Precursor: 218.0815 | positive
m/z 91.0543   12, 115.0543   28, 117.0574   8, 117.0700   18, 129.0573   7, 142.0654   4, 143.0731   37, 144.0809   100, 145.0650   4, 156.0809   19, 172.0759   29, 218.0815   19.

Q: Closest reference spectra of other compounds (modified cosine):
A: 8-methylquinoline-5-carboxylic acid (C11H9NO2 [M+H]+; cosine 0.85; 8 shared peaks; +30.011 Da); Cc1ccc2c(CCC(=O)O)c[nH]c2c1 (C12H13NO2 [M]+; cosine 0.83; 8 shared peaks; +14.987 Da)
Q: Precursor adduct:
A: [M+H]+
Q: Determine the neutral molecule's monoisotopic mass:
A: 217.0739
Q: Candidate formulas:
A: C12H11NO3 (+1.5 ppm), C10H13F2NS (+2.5 ppm), C7H14F3NOS (-2.7 ppm), C9H12FNO4 (-3.7 ppm)
Q: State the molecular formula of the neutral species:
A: C12H11NO3
Q: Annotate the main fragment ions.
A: 172.0759 C11H10NO+, 156.0809 C11H10N+, 144.0809 C10H10N+, 143.0731 C10H9N+, 129.0573 C9H7N+
Q: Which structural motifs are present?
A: carboxylic acid, benzene ring, pyridine
Q: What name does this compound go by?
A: 6,8-Dimethyl-4-hydroxyquinoline-3-carboxylic acid
Q: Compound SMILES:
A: c1(C)cc(C)cc2c(=O)c(C(=O)O)c[nH]c12
Q: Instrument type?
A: Orbitrap ID-X
Q: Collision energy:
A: NCE 60%
